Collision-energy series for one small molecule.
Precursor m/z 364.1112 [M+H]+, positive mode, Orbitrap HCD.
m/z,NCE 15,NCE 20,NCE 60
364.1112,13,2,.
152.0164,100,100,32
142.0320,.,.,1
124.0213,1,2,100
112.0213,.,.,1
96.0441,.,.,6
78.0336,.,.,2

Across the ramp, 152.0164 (C7H6NOS+) is the base peak at the low end and 124.0213 (C6H6NS+) at the high end.
FRAGMENTS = 152.0164 C7H6NOS+, 124.0213 C6H6NS+
FORMULA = C20H17N3O2S
SMILES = O=C(CSc1ccccn1)NN=Cc1cccc(Oc2ccccc2)c1
